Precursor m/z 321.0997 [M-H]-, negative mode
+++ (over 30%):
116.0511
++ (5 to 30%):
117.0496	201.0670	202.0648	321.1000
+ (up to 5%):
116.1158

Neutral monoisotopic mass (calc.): 322.1066
Formula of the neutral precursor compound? C17H14N4O3
Ring/double-bond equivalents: 13
Suggested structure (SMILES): COC(=O)c1cc(C(=O)Nc2ccncc2)n(-c2ccccc2)n1
Substance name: methyl 1-phenyl-5-[(pyridin-4-yl)carbamoyl]-1H-pyrazole-3-carboxylate
Instrument: Bruker timsTOF Pro 2
Collision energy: stepped 20/40/60 eV
CCS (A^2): 180.8
